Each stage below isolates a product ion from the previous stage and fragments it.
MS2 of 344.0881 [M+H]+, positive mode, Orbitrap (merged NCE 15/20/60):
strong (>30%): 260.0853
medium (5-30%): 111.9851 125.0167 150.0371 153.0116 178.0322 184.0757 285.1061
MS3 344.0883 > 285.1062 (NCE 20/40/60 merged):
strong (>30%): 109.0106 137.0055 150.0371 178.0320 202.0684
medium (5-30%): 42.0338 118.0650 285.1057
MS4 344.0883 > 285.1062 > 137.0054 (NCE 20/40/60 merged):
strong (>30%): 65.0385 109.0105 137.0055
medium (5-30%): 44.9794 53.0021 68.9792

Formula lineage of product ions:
C17H18N3OS2+ -(CHNS)-> C16H17N2OS+
FORMULA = C17H17N3OS2
SMILES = CC1=C(C(=O)Nc2ccccc2C)C(c2cccs2)NC(=S)N1
NAME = 6-methyl-N-(2-methylphenyl)-4-(2-thienyl)-2-thioxo-1,2,3,4-tetrahydro-5-pyrimidinecarboxamide
